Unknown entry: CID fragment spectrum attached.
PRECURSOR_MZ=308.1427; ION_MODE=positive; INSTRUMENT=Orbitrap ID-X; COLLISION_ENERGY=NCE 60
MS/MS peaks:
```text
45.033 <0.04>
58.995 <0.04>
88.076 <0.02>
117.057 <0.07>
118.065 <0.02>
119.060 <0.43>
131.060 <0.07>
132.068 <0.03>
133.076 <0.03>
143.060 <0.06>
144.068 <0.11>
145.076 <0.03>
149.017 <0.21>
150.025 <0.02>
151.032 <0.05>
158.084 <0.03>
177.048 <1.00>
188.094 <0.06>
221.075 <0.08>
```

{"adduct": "[M+H]+", "formula": "C15H21N3O2S", "smiles": "CCCC(=O)NC(=S)Nc1ccccc1N1CCOCC1"}
